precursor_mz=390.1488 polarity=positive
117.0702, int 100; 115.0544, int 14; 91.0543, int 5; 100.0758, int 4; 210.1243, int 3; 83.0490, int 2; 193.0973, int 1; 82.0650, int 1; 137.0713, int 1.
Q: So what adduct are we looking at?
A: [M+H]+
Q: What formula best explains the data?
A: C19H23N3O4S
Q: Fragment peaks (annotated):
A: 117.0702 C9H9+, 115.0544 C9H7+, 91.0543 C7H7+
Q: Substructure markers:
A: 91.0543 = benzyl/tropylium
Q: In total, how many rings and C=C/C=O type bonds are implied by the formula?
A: 10
Q: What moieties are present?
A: sulfonamide, benzene ring
Q: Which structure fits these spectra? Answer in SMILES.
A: C1(c2noc(C3CCC(CNS(=O)(=O)C4Cc5ccccc5C4)O3)n2)CC1
Q: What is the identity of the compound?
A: N-{[(2R,5S)-5-(3-cyclopropyl-1,2,4-oxadiazol-5-yl)oxolan-2-yl]methyl}-2,3-dihydro-1H-indene-2-sulfonamide
Q: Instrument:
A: Bruker timsTOF Pro 2
Q: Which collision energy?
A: 40 eV
Q: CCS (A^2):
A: 186.4
